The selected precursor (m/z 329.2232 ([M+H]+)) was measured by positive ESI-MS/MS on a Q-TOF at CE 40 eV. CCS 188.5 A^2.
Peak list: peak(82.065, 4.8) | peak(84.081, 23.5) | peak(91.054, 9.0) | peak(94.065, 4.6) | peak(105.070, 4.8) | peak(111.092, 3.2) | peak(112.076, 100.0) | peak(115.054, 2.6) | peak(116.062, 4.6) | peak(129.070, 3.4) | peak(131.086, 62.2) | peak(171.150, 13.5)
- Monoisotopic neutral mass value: 328.2151
- What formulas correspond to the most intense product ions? 131.086 C10H11+, 112.076 C6H10NO+, 84.081 C5H10N+
- m/z 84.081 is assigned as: C5H10N+
- Identify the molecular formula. C20H28N2O2
- Functional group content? amide, benzene ring, piperidine
- Connectivity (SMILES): Cc1ccc(C=CCC(=O)N2CCC(C(=O)NC(C)C)CC2)cc1
